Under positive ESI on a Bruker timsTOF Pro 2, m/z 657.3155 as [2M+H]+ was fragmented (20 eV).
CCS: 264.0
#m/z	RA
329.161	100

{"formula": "C17H20N4O3", "precursor_ion": "C34H41N8O6+", "fragments": "329.161 C17H21N4O3+"}
